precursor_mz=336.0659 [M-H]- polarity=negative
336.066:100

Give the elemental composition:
C14H15N3O5S
Structure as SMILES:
O=C(O)c1ccc(NS(=O)(=O)c2cnn(C3CCOC3)c2)cc1
Instrument:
Orbitrap ID-X
Collision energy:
NCE 20%
